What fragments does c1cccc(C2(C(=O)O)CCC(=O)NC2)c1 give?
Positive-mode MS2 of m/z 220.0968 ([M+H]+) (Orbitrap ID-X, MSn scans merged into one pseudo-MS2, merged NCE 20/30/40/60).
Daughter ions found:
220.097;0.54(C12H14NO3+)  174.091;1.00(C11H12NO+)  157.065;0.06(C11H9O+)  146.096;0.09(C10H12N+)  146.060;0.24(C9H8NO+)  143.049;0.04(C10H7O+)  129.070;0.10(C10H9+)  128.062;0.07(C10H8+)  128.049;0.09(C9H6N+)  117.070;0.05(C9H9+)  115.054;0.06(C9H7+)  103.054;0.04(C8H7+)  95.049;0.05  91.054;0.52(C7H7+)  65.039;0.09  55.018;0.30(C3H3O+)
